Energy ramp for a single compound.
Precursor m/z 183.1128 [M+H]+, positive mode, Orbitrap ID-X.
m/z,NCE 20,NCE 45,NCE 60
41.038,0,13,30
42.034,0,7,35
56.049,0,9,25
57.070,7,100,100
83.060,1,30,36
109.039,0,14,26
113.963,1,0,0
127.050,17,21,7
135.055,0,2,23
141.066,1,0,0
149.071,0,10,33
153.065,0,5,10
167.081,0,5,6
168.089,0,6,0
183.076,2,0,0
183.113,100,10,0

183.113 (C9H15N2O2+) rules the low-energy spectrum, and 57.070 (C4H9+) rules the high-energy one.
Annotated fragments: 153.065 C7H9N2O2+; 149.071 C8H9N2O+; 135.055 C7H7N2O+; 127.050 C5H7N2O2+; 109.039 C5H5N2O+; 83.060 C4H7N2+; 57.070 C4H9+; 41.038 C3H5+
What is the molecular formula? C9H14N2O2
Structural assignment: Cn1cc(C(=O)O)c(C(C)(C)C)n1
